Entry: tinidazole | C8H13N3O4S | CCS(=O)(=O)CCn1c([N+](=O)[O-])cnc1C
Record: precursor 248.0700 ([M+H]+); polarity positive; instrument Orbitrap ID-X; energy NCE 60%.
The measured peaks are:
42.0337:38 43.0177:13 56.0366:13 56.0492:4 82.0522:100 93.0001:10 98.0472:4 107.0600:8 109.0756:4 111.0424:11 112.0627:4 128.0450:23
